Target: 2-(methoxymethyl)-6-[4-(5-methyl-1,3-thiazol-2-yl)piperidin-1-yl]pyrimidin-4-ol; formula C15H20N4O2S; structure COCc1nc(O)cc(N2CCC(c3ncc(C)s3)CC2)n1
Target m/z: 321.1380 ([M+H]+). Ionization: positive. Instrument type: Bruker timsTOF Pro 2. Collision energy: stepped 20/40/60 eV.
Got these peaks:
large (30-100%): 321.138 [C15H21N4O2S+]
medium (5-30%): 82.066 [C5H8N+]	126.038 [C6H8NS+]	138.037 [C7H8NS+]	139.045 [C7H9NS+]	152.053 [C8H10NS+]	166.069 [C9H12NS+]	190.098 [C10H12N3O+]	207.095
small (0-5%): 100.022 [C4H6NS+]	137.030 [C7H7NS+]	150.037 [C8H8NS+]
Collision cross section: 180.6
